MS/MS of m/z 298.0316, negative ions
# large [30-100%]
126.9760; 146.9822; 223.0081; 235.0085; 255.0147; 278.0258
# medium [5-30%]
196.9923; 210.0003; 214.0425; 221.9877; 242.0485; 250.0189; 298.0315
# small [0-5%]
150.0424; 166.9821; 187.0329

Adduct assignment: [M-H]-. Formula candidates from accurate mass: C11H8ClF2N5O (+1.1 ppm), C7H9F3N5O3P (-2.1 ppm), C9H7F2N7OS (-4.0 ppm), C8H14NO9P (-5.8 ppm); 57 CHNOPSFCl formulas within 10 ppm. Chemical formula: C11H8ClF2N5O. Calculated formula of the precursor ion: C11H7ClF2N5O-. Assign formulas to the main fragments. 278.0258 C11H6ClFN5O-, 146.9822 C6H2ClF2-, 126.9760 C6HClF-. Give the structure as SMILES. O=C(NC1(c2nnn[nH]2)CC1)c1cc(F)c(Cl)cc1F. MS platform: Bruker timsTOF Pro 2. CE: stepped 20/40/60 eV. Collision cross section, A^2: 164.0.
